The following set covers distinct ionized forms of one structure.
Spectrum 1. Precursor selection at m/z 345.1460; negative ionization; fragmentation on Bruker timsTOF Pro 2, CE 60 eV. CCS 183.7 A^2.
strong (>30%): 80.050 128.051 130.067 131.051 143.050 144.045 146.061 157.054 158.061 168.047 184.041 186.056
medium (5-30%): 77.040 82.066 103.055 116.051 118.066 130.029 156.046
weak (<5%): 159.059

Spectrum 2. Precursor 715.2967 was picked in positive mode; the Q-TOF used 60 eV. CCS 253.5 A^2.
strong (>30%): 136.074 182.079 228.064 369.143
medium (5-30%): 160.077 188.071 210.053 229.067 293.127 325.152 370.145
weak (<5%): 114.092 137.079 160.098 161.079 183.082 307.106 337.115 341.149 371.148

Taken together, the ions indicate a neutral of 346.1533 from 345.1460 as [M-H]-; 346.1537 from 715.2967 as [2M+Na]+.
Q: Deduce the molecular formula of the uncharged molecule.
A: C18H22N2O5
Q: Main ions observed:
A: from the [2M+Na]+ precursor, 369.143 C18H22N2NaO5+, 293.127 C16H18N2NaO2+, 228.064 C11H11NNaO3+, 182.079 C7H13NNaO3+, 136.074 C6H11NNaO+
Q: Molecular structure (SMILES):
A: COCC1(C(=O)O)CCCN1C(=O)CN1C(=O)CCc2ccccc21
